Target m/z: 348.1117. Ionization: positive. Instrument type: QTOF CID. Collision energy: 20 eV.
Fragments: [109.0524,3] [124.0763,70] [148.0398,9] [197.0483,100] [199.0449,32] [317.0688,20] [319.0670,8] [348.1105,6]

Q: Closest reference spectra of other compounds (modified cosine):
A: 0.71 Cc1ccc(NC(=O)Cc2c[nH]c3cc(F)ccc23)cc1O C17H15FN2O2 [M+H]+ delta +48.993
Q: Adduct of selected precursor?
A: [M+H]+
Q: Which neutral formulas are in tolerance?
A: C17H18ClN3O3 (+2.2 ppm), C11H19ClN7O2P (+5.1 ppm), C17H21Cl2F2N (+7.2 ppm); 83 CHNOPSFCl formulas within 10 ppm
Q: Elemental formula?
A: C17H18ClN3O3
Q: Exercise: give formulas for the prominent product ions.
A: 317.0688 C16H14ClN2O3+, 197.0483 C9H10ClN2O+, 148.0398 C8H6NO2+, 124.0763 C7H10NO+
Q: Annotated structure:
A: CNC(=O)c1ccc(Cl)c(NCC(=O)Nc2ccccc2OC)c1
